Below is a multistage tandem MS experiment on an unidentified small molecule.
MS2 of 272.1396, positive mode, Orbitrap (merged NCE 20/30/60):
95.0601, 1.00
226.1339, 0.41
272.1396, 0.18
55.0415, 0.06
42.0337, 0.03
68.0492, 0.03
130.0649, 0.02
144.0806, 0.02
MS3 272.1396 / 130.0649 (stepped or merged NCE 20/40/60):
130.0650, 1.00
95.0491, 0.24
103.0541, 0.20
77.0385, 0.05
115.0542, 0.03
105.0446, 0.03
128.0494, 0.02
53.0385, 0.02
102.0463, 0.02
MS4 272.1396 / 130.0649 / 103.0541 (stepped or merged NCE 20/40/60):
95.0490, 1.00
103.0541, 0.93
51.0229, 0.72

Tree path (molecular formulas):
C15H18N3O2+, minus C6H10N2O2 gives C9H8N+, minus CHN gives C8H7+
- How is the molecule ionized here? [M+H]+
- What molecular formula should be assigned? C15H17N3O2
- Deduced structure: Cn1ccc(CN2CCC(C(=O)O)c3ccccc32)n1
